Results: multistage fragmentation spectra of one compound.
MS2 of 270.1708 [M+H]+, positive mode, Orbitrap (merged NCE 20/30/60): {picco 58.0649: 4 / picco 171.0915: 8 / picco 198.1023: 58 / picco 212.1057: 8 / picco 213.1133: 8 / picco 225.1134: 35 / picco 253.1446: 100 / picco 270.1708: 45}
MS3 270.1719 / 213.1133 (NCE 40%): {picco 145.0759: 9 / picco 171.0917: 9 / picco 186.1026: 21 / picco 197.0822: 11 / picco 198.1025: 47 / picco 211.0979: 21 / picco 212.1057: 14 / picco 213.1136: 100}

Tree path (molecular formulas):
C15H20N5+, minus C3H7N gives C12H13N4+
Which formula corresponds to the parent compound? C15H19N5
Structure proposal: Cc1ccc2nc(NCCCN)c3ncc(C)n3c2c1
